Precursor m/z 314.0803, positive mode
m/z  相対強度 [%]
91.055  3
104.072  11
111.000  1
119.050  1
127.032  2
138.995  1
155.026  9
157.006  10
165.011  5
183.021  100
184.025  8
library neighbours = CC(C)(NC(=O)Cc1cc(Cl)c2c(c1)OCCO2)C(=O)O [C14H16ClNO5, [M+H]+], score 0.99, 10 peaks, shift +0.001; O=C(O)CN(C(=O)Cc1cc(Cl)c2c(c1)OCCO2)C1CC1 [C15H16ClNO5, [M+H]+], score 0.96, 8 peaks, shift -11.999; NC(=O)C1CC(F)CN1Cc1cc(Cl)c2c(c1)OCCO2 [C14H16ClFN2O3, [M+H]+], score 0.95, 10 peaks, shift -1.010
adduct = [M+H]+
candidate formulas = C10H17FNO7P (+1.1 ppm), C7H15F4N3O4S (+3.5 ppm), C14H16ClNO5 (+4.2 ppm); 59 CHNOPSFCl formulas within 10 ppm
formula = C14H16ClNO5
precursor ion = C14H17ClNO5+
fragments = 183.021 C9H8ClO2+; 157.006 C7H6ClO2+; 104.072 C4H10NO2+
diagnostic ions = 91.055 = benzyl/tropylium
smiles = CCN(CC(=O)O)C(=O)Cc1cc(Cl)c2c(c1)OCCO2
instrument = Bruker timsTOF Pro 2
collision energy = 40 eV
